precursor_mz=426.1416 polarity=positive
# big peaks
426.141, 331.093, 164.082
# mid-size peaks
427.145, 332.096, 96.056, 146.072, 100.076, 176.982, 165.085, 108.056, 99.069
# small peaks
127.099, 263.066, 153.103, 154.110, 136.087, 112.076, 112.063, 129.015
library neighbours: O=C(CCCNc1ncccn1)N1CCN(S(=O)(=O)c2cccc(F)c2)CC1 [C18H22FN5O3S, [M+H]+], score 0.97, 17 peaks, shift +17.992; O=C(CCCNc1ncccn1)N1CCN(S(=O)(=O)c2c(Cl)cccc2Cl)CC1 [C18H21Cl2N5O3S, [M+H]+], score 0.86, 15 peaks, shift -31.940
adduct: [M+H]+
candidate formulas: C18H21F2N5O3S (+2.4 ppm), C18H24FN5O2S2 (-2.9 ppm), C20H19F4N3O3 (-4.5 ppm), C18H29Cl2NO6 (-6.7 ppm); 198 CHNOPSFCl formulas within 10 ppm
formula: C18H21F2N5O3S
fragments: 331.093 C14H17F2N2O3S+, 176.982 C6H3F2O2S+, 100.076 C5H10NO+
smiles: O=C(CCCNc1ncccn1)N1CCN(S(=O)(=O)c2ccc(F)cc2F)CC1
instrument: Bruker timsTOF Pro 2
collision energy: stepped 20/40/60 eV
ccs: 189.4
